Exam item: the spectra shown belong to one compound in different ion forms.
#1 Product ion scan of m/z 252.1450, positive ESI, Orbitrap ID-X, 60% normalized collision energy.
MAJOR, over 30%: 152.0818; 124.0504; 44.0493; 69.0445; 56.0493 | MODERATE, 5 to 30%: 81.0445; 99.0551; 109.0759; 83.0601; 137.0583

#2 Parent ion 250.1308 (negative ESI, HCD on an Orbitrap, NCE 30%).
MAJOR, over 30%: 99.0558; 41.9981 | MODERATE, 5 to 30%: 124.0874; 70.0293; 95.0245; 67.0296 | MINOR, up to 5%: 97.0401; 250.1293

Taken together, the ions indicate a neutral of 251.1377 from 252.1450 as [M+H]+, 251.1381 from 250.1308 as [M-H]-.
1. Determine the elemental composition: C11H17N5O2
2. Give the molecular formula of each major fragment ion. from the [M-H]- precursor, 124.0874 C6H10N3-, 99.0558 C4H7N2O-, 95.0245 C4H3N2O-, 70.0293 C3H4NO-, 41.9981 CNO-
3. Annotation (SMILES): CCc1nn(C)cc1NC(=O)N1CCNC(=O)C1
